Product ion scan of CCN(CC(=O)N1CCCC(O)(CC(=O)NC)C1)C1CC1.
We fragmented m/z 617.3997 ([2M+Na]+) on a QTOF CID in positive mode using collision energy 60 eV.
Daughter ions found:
Ion m/z,abundance,assignment
320.1952,100,C15H27N3NaO3+
292.1633,6,C13H23N3NaO3+
223.1049,3,C9H16N2NaO3+
Ion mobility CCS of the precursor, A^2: 240.2
